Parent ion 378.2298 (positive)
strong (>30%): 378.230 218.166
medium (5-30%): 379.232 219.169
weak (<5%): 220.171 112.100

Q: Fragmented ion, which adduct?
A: [M+H]+
Q: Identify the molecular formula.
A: C22H27N5O
Q: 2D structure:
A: Cc1ccc(-c2noc(C(C)N3CCN(Cc4ncccc4C)CC3)n2)cc1
Q: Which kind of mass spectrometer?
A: Bruker timsTOF Pro 2
Q: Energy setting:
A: 20 eV
Q: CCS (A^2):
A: 201.6
